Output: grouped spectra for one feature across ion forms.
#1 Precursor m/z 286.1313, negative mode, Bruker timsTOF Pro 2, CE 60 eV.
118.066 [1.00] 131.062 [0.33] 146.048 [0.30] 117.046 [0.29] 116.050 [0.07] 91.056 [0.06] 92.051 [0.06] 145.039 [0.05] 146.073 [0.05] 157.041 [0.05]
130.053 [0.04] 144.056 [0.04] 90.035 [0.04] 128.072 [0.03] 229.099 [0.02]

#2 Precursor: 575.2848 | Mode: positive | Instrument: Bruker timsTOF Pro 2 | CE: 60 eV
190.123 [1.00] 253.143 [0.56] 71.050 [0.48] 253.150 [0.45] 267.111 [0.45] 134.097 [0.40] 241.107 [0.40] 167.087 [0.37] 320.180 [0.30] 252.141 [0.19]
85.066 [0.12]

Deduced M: 287.1386 from 286.1313 as [M-H]-; 287.1388 from 575.2848 as [2M+H]+.
Assigned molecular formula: C14H17N5O2. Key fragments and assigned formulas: from the [M-H]- precursor, 144.056 C8H6N3-, 118.066 C8H8N-, 116.050 C8H6N-, 92.051 C6H6N-, 91.056 C7H7-. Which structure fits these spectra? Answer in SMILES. O=C(Nc1cccc(Cc2nn[nH]n2)c1)C1CCCCO1.
